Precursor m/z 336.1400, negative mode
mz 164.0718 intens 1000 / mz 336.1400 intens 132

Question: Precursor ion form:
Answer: [M-H]-
Question: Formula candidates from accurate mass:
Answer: C11H18F3N7O2 (-0.4 ppm), C13H21F6NO2 (-1.1 ppm), C14H17F2N7O (+3.0 ppm), C16H23N3O3S (+3.7 ppm); 23 CHNOPSFCl formulas within 5 ppm
Question: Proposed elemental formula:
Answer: C16H23N3O3S
Question: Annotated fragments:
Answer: 164.0718 C9H10NO2-
Question: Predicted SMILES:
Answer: CCOC(=O)c1ccc(NC(=S)NCCN2CCOCC2)cc1
Question: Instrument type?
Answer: Orbitrap ID-X
Question: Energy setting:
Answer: NCE 20%
